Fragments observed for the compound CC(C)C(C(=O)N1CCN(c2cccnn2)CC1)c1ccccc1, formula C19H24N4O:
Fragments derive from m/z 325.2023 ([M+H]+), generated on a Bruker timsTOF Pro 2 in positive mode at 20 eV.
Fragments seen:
MAJOR (above 30% of base peak): 165.114	325.203 | MODERATE (5-30%): 133.102 | MINOR (below 5%): 91.055
CCS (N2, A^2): 174.0
